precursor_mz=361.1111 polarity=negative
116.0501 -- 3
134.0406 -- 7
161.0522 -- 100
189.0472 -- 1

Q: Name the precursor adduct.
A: [M-H]-
Q: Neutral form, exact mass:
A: 362.1179
Q: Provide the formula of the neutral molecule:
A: C20H15FN4O2
Q: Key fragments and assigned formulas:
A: 161.0522 C9H6FN2-; 116.0501 C8H6N-
Q: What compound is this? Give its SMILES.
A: c12cccc(F)c1ncc(NC(=O)C(=O)NCCc1ccc(C#N)cc1)c2
Q: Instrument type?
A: Bruker timsTOF Pro 2
Q: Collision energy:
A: 40 eV
Q: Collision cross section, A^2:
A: 194.3
